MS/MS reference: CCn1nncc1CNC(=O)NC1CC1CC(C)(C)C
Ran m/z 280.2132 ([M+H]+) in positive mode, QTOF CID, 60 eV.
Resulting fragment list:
#mass/charge	I [%]	Ion
153.078	26	C6H9N4O+
125.047	100	C4H5N4O+
98.071	11	C4H8N3+
97.041	5	C4H5N2O+
96.057	3	C4H6N3+
82.040	4	C3H4N3+
79.030	4	C4H3N2+
70.041	12	C2H4N3+
